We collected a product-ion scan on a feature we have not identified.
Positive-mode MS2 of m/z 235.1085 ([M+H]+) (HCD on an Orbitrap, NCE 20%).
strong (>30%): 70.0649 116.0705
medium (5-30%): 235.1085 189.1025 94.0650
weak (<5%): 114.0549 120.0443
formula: C12H14N2O3
smiles: O=C(O)C1CCCN1C(=O)Nc1ccccc1
